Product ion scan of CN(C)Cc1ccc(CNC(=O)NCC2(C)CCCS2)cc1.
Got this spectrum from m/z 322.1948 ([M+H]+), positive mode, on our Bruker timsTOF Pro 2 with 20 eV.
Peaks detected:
(322.196,68) [C17H28N3OS+] | (277.138,100) [C15H21N2OS+] | (191.119,15) [C11H15N2O+] | (158.064,5) [C7H12NOS+] | (148.113,11) [C10H14N+] | (146.061,2) [C9H8NO+] | (130.069,4) [C6H12NS+] | (120.081,10) [C8H10N+]
(115.058,77) [C6H11S+] | (113.043,5) [C6H9S+] | (98.097,5) [C6H12N+]
